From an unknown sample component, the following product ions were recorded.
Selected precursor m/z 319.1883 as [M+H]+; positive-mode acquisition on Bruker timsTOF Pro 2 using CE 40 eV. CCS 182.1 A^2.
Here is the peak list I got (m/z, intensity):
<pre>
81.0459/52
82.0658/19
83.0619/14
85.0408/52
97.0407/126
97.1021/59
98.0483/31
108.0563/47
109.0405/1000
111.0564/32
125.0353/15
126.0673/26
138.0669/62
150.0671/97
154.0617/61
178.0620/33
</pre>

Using [M+H]+, the arithmetic 319.1883 - 1.0073 gives 318.1810 Da for M.
My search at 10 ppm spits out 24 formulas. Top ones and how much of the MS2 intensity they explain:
C12H23FN6O3 -1.7 ppm, 100%
C15H22N6O2 +1.9 ppm, 100%
C13H27N4O3P -3.3 ppm, 100%
C12H26N6O2S -8.7 ppm, 92%
C16H31O2PS +8.8 ppm, 87%
Candidate C15H22N6O2 preferred (+1.9 ppm, RDBE 8); candidates such as C12H23FN6O3 achieve the same coverage only with more heteroatom kinds.
Fragment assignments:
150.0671 C7H8N3O+, loss of C8H15N3O
138.0669 C6H8N3O+, loss of C9H15N3O
109.0405 C5H5N2O+, loss of C10H18N4O
108.0563 C5H6N3+, loss of C10H17N3O2
97.1021 C7H13+, loss of C8H10N6O2
97.0407 C4H5N2O+, loss of C11H18N4O
85.0408 C3H5N2O+, loss of C12H18N4O
81.0459 C4H5N2+, loss of C11H18N4O2
Observed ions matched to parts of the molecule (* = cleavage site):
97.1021 *C(C)C1CCCC1
97.0407 *Cc1nnc(C)o1
85.0408 *c1nnc(C)o1
The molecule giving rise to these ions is Cc1nnc(Cn2nnc(C(=O)NC(C)C3CCCC3)c2C)o1 (C15H22N6O2).
